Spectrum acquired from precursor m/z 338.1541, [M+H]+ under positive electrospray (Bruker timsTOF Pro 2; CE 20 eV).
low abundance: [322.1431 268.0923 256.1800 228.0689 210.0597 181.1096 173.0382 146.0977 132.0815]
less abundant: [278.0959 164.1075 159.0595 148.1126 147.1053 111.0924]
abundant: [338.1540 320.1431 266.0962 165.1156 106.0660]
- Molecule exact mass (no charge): 337.1460
- Identify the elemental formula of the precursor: C16H24N3O3S+
- Calculated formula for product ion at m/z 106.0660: C7H8N+
- Neutral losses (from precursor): H2O (water) to 320.1431
- Formula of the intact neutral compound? C16H23N3O3S
- functional_groups: alcohol; aniline nitrogen; sulfonamide; benzene ring; imidazole
- Give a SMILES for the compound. CCC(O)CN(c1ccccc1)S(=O)(=O)c1c[nH]c(C(C)C)n1
- Identified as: N-(2-hydroxybutyl)-N-phenyl-2-(propan-2-yl)-1H-imidazole-4-sulfonamide
